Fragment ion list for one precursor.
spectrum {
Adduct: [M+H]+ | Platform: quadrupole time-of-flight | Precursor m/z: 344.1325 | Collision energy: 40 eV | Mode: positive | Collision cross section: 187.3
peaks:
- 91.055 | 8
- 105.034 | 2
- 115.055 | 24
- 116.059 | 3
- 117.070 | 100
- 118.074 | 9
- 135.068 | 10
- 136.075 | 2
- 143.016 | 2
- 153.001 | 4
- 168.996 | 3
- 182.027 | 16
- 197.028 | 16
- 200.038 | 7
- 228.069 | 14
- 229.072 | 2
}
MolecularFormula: C19H21NO3S. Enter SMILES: CCS(=O)(=O)c1cccc(C(=O)N(C)C2Cc3ccccc3C2)c1. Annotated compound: N-(2,3-dihydro-1H-inden-2-yl)-3-(ethanesulfonyl)-N-methylbenzamide.
